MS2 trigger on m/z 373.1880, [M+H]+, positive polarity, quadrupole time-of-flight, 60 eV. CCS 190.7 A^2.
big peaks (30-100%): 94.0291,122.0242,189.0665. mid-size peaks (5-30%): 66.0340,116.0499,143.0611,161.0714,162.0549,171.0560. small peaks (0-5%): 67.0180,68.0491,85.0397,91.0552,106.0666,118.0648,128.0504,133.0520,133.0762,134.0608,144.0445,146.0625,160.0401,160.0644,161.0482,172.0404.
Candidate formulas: C19H24N4O4 (+2.6 ppm), C18H28O8 (+6.2 ppm), C15H20N10O2 (+9.8 ppm); 70 CHNOPSFCl formulas within 10 ppm. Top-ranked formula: C19H24N4O4. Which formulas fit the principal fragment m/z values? 189.0665 C10H9N2O2+, 171.0560 C10H7N2O+, 161.0714 C9H9N2O+, 143.0611 C9H7N2+, 122.0242 C6H4NO2+, 116.0499 C8H6N+, 94.0291 C5H4NO+, 66.0340 C4H4N+. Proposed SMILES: Cc1nnc(C2CC(O)CN2C(=O)c2ccnc(OC3CCCCC3)c2)o1. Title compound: (3R,5R)-1-[2-(cyclohexyloxy)pyridine-4-carbonyl]-5-(5-methyl-1,3,4-oxadiazol-2-yl)pyrrolidin-3-ol.
